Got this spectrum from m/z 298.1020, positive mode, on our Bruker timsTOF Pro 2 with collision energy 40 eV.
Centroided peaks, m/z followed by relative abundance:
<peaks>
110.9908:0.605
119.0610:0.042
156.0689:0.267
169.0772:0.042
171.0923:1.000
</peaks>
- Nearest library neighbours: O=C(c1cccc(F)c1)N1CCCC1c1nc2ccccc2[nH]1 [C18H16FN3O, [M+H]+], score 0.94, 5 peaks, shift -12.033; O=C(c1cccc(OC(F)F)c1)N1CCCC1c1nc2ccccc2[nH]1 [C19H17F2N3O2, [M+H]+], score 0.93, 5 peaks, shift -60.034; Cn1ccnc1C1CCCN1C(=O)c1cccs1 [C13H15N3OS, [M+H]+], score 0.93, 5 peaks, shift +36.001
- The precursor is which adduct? [M+H]+
- Neutral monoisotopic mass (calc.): 297.0936
- Formula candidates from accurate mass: C12H18ClF2NO3 (+1.3 ppm), C13H13F6N (-1.7 ppm), C16H15N3OS (+3.8 ppm), C8H11F4N7O (-4.7 ppm), C17H16NO2P (+9.6 ppm); 34 CHNOPSFCl formulas within 10 ppm
- What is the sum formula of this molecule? C16H15N3OS
- Elucidated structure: c1ccc2nc(C3CCCN3C(=O)c3ccsc3)[nH]c2c1
